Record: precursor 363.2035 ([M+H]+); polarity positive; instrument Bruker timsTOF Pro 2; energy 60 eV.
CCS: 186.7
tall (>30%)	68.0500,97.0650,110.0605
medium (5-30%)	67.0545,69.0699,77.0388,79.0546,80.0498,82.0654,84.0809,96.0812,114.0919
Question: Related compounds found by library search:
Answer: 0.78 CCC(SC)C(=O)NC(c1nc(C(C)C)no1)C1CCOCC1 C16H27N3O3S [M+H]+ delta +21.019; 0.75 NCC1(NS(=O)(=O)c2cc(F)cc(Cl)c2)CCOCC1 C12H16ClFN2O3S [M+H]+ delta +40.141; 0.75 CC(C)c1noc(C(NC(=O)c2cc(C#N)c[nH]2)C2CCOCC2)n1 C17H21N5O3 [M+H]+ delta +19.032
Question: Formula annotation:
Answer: C18H26N4O4
Question: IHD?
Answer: 8
Question: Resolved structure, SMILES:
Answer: Cc1noc(C)c1CC(=O)NC(c1nc(C(C)C)no1)C1CCOCC1
